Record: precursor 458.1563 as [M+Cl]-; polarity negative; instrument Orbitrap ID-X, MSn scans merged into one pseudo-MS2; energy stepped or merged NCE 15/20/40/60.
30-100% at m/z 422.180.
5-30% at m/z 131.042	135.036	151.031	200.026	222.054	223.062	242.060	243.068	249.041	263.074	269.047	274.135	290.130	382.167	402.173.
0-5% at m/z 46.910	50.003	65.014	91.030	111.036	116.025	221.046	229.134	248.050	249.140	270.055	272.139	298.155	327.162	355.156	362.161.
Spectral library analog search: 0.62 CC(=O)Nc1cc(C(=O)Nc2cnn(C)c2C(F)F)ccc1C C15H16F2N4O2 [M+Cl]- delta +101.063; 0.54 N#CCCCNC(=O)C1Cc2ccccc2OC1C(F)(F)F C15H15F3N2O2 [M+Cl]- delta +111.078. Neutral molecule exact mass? 423.1882. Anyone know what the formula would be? C20H24F3N5O2. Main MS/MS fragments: 422.180 C20H23F3N5O2-, 402.173 C20H22F2N5O2-, 382.167 C20H21FN5O2-, 135.036 C7H4FN2-, 131.042 C5H5F2N2-. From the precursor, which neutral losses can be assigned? ClH (hydrogen chloride) to 422.180. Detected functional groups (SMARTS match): amide, tertiary amine, benzene ring, piperidine, pyrazole, aryl fluoride. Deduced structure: CC1CCCCN1CC(=O)Nc1ccc(F)c(NC(=O)c2cnn(C)c2C(F)F)c1.
